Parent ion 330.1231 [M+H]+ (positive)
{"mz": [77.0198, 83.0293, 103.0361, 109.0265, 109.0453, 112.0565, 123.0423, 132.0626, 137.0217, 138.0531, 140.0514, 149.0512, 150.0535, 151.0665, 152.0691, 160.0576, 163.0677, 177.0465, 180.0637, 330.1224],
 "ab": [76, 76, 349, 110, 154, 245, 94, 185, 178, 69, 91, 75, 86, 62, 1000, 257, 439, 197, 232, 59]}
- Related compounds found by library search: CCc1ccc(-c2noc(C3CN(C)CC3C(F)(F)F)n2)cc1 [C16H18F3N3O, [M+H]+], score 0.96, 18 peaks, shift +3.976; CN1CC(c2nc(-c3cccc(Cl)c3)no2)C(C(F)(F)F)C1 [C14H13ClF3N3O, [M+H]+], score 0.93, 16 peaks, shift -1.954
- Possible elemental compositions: C15H15F4N3O (+2.1 ppm), C11H22F2N3O2PS (+6.0 ppm), C9H18ClF2N7O2 (-6.2 ppm), C12H16FN5O5 (+6.9 ppm), C12H24FNO4S2 (+8.3 ppm); 53 CHNOPSFCl formulas within 10 ppm
- Which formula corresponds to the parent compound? C15H15F4N3O
- Determine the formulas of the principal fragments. 177.0465 C9H6FN2O+; 152.0691 C6H9F3N+; 103.0361 C5H5F2+
- What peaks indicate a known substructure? 109.0453 = fluorobenzyl
- Groups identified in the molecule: tertiary amine; benzene ring; pyrrolidine; trifluoromethyl; aryl fluoride
- Compound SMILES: Cc1ccc(-c2noc(C3CN(C)CC3C(F)(F)F)n2)cc1F
- Instrument: Bruker timsTOF Pro 2
- Energy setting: 40 eV
- CCS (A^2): 177.5
